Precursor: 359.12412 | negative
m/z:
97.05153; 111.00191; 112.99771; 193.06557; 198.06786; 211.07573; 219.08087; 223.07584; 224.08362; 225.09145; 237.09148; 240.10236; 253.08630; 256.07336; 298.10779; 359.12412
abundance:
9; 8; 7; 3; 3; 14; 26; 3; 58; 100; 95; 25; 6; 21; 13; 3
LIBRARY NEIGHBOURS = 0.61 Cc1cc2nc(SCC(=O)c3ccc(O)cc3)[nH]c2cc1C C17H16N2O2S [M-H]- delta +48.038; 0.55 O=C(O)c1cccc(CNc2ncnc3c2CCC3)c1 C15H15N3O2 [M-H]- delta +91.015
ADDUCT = [M-H]-
NEUTRAL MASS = 360.1321
FORMULA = C18H20N2O6
FRAGMENTS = 256.07336 C15H12O4-, 240.10236 C15H14NO2-, 237.09148 C16H13O2-, 225.09145 C15H13O2-, 224.08362 C15H12O2-
RDBE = 10
SMILES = NC(Cc1ccc(O)c(-c2cc(CC(N)C(=O)O)ccc2O)c1)C(=O)O
NAME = L,L-dityrosine
INSTRUMENT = Orbitrap ID-X
COLLISION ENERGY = 45% (normalized)
